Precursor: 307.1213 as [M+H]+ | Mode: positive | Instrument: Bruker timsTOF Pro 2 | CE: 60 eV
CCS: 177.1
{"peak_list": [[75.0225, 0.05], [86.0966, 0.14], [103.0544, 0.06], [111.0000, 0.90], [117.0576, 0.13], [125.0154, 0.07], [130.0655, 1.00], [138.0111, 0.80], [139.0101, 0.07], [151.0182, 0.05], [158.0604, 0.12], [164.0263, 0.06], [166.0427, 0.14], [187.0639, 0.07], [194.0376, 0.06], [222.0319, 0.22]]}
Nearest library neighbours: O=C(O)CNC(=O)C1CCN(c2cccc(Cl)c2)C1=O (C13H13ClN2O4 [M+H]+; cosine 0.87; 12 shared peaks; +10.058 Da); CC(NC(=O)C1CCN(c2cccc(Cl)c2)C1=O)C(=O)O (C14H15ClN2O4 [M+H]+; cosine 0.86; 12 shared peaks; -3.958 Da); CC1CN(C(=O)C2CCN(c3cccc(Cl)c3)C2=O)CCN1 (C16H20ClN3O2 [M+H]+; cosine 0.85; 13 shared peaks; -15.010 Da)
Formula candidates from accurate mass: C16H19ClN2O2 (+1.7 ppm), C14H15FN4O3 (+3.9 ppm), C17H14N4O2 (+7.7 ppm); 45 CHNOPSFCl formulas within 10 ppm
What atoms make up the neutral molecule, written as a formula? C16H19ClN2O2
Inferred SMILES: CC1(C)CC1NC(=O)C1CCN(c2cccc(Cl)c2)C1=O
Name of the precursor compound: 1-(3-chlorophenyl)-N-[(1S)-2,2-dimethylcyclopropyl]-2-oxopyrrolidine-3-carboxamide
